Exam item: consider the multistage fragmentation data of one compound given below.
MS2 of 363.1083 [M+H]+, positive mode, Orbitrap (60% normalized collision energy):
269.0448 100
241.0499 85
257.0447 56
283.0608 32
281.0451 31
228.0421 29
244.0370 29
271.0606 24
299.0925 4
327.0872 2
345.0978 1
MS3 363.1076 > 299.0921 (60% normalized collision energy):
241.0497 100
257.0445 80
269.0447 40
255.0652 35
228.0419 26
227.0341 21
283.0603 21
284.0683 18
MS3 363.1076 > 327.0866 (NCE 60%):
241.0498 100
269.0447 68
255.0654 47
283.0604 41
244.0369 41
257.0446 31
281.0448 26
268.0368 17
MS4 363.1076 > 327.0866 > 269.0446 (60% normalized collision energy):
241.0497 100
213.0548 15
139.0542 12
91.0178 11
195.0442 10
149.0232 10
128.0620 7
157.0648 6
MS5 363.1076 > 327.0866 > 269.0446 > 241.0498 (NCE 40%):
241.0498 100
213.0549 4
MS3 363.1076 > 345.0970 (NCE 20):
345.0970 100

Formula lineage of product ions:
C18H19O8+ -(CH4O3)-> C17H15O5+
C18H19O8+ -(H4O2)-> C18H15O6+ -(C3H6O)-> C15H9O5+ -(CO)-> C14H9O4+
C18H19O8+ -(H2O)-> C18H17O7+
State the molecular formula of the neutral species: C18H18O8. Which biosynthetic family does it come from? Polyketides / Xanthones / Methyl xanthones. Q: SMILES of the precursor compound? c1(O)cc(OC)c2c(=O)c3c(O)cccc3oc2c1C(CO)C(O)CO. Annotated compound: Secosterigmatocystin.
